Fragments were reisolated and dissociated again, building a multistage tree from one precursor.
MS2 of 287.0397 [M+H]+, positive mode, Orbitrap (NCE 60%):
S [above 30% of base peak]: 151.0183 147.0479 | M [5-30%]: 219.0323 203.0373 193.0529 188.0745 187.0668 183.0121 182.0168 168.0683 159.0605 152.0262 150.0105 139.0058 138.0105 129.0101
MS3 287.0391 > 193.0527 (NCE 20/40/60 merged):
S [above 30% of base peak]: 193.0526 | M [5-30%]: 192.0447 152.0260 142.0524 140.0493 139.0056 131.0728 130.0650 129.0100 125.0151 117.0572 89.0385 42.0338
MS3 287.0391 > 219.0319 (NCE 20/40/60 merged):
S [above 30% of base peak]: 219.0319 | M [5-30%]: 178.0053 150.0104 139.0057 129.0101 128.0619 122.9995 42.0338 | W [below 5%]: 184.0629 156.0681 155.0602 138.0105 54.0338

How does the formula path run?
C12H10ClF2N2O2+ -(C2F2O2)-> C10H10ClN2+
C12H10ClF2N2O2+ -(CH2F2O)-> C11H8ClN2O+
Neutral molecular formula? C12H9ClF2N2O2. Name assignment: 1-(2-chlorophenyl)-5-(difluoromethyl)-3-methyl-1H-pyrazole-4-carboxylic acid. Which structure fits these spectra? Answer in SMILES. Cc1nn(-c2ccccc2Cl)c(C(F)F)c1C(=O)O.
